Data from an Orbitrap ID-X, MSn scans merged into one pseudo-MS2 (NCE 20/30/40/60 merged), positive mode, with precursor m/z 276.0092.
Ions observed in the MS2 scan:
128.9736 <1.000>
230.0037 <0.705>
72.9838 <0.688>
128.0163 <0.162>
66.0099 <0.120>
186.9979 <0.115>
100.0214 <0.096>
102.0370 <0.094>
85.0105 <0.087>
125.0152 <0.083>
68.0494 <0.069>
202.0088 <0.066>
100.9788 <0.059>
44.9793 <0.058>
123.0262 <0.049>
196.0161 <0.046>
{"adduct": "[M+H]+", "candidate_formulas": "C10H10ClNO4S (+0.1 ppm), C9H8ClFN3O2P (-2.7 ppm), C10H8Cl2FN3O (-3.4 ppm), C7H11ClFNO5S (-4.1 ppm); 24 CHNOPSFCl formulas within 5 ppm", "formula": "C10H10ClNO4S", "rdbe": "6", "smiles": "Clc1ccc(C(=O)NC2(C(=O)O)CCSC2)o1"}
